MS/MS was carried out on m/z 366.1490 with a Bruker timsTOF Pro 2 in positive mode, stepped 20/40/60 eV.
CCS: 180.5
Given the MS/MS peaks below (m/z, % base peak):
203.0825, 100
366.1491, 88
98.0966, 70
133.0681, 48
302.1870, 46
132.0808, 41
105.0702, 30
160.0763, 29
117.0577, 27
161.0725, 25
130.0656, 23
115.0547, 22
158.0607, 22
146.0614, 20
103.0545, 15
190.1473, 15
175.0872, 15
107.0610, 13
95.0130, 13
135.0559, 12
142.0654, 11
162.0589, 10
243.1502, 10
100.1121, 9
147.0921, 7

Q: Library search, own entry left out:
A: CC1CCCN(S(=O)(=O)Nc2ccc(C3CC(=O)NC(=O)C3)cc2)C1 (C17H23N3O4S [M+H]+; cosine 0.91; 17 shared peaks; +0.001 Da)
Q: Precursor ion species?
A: [M+H]+
Q: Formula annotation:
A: C17H23N3O4S
Q: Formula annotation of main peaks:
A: 203.0825 C11H11N2O2+, 160.0763 C10H10NO+, 132.0808 C9H10N+, 105.0702 C8H9+, 98.0966 C6H12N+
Q: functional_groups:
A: imide, aniline nitrogen, sulfonamide, benzene ring, piperidine
Q: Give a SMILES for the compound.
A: CC1CCN(S(=O)(=O)Nc2ccc(C3CC(=O)NC(=O)C3)cc2)CC1
